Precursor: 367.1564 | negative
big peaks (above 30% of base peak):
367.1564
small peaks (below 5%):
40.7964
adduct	[M-H]-
candidate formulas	C23H20N4O (-0.1 ppm), C15H30ClN2O4P (+1.4 ppm), C13H26F2N6S2 (+2.3 ppm); 35 CHNOPSFCl formulas within 5 ppm
formula	C23H20N4O
groups	amide, benzene ring, pyridine, imidazole
smiles	Cc1nc2nccc(C(=O)N3CCc4ccccc4C3c3ccccc3)c2[nH]1
instrument	Orbitrap ID-X
collision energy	NCE 20%
